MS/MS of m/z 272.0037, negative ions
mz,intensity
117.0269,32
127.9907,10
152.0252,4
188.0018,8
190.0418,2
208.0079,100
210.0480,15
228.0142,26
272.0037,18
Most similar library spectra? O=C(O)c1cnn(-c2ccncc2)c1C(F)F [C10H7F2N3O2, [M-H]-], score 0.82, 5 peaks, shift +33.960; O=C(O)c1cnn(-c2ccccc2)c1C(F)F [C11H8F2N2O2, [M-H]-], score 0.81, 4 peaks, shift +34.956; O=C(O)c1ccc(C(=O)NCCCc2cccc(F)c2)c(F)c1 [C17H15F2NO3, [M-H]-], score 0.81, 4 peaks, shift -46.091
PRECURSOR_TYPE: [M-H]-
Assigned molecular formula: C10H6ClF2N3O2
Structure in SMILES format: O=C(O)c1cnn(-c2ncccc2Cl)c1C(F)F
Which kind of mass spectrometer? Orbitrap ID-X
Energy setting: NCE 15
